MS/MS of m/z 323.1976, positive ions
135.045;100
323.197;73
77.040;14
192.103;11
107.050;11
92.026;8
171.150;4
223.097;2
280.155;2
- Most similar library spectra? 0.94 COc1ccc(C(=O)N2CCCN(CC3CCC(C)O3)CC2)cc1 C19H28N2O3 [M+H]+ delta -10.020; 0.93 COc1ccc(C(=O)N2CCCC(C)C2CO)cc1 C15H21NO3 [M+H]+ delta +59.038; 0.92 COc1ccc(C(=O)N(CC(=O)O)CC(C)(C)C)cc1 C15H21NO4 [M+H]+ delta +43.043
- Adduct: [M+H]+
- MolecularFormula: C17H26N2O4
- What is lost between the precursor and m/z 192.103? C6H13NO2
- Give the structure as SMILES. COCC(O)CN1CCCN(C(=O)c2ccc(OC)cc2)CC1
- Title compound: (2S)-1-methoxy-3-[4-(4-methoxybenzoyl)-1,4-diazepan-1-yl]propan-2-ol
- Instrument: Bruker timsTOF Pro 2
- Collision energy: 20/40/60 eV combined
- Collision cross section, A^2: 177.2
